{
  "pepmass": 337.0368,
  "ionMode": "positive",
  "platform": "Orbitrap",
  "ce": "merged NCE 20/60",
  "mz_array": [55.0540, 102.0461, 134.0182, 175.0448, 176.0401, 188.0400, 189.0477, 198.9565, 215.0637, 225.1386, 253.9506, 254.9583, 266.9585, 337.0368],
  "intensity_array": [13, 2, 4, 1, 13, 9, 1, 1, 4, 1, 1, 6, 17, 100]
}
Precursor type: [M+H]+
Q: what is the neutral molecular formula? C15H17BrN2S
Which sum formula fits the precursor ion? C15H18BrN2S+
Main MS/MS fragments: 266.9585 C10H8BrN2S+; 254.9583 C9H8BrN2S+; 215.0637 C12H11N2S+; 188.0400 C10H8N2S+; 176.0401 C9H8N2S+; 55.0540 C4H7+
Can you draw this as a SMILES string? Brc1ccc(-c2csc(N3CCCCCC3)n2)cc1
